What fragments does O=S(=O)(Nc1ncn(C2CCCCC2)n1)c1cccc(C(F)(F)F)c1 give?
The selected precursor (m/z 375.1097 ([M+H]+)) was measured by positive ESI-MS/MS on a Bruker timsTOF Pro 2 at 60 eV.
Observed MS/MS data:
         m/z         Int.        label
     227.055          115
     207.048          133
     200.044          194
     189.058           80
     187.048          372
     180.039           57
     173.033          160
     167.042           52
     147.036           98
     145.027          999      C7H4F3+
     126.028           66
      84.044          878
Collision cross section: 185.6
